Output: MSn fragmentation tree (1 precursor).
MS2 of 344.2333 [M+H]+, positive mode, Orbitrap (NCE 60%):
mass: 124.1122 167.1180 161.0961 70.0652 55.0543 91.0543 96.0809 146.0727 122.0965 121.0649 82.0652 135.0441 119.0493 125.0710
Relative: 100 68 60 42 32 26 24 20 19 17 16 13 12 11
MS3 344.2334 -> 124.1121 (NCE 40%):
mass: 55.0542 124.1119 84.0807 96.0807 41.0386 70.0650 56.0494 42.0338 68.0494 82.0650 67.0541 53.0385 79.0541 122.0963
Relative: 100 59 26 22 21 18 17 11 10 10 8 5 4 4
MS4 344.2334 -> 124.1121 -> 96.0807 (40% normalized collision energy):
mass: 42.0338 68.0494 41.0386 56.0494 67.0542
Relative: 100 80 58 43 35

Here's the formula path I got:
C20H30N3O2+ -(C12H16N2O2)-> C8H14N+ -(C2H4)-> C6H10N+
What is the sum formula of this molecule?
C20H29N3O2
Can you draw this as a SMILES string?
COc1ccc(C2CCN(C(=O)NC3CCN(C4CC4)CC3)C2)cc1
